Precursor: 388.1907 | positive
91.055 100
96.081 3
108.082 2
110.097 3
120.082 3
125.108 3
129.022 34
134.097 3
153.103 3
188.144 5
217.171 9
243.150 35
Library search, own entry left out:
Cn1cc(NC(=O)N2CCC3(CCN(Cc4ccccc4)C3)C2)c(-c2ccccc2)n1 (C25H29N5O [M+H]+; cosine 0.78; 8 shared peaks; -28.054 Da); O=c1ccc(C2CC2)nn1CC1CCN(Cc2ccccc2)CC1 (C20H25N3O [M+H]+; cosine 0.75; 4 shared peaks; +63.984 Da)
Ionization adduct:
[M+H]+
Best-fit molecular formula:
C20H26ClN5O
What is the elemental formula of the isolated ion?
C20H27ClN5O+
Identify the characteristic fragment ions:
91.055 = benzyl/tropylium
Canonical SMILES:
Cn1cc(Cl)c(CNC(=O)N2CCC3(CCN(Cc4ccccc4)C3)C2)n1
Instrument:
Bruker timsTOF Pro 2
Collision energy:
40 eV
Collision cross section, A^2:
191.6
